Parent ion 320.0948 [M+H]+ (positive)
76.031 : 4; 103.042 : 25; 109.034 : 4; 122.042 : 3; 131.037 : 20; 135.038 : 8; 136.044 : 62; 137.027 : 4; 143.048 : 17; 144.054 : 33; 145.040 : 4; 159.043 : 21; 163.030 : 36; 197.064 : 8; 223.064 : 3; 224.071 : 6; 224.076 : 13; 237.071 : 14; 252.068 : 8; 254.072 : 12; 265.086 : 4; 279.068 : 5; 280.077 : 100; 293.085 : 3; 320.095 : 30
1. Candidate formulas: C14H11F2N5O2 (-1.7 ppm), C17H10FN5O (+1.8 ppm), C9H17N7O2S2 (-3.1 ppm), C10H19F2NO6S (-8.1 ppm), C8H13F4N5O4 (-8.9 ppm); 57 CHNOPSFCl formulas within 10 ppm
2. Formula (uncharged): C17H10FN5O
3. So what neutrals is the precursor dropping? CHN (hydrogen cyanide) to 293.085
4. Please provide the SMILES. O=c1n(CC#N)c2ccccc2c2nc(-c3ccc(F)cc3)nn12
5. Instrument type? Bruker timsTOF Pro 2
6. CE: 40 eV
7. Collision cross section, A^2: 174.4
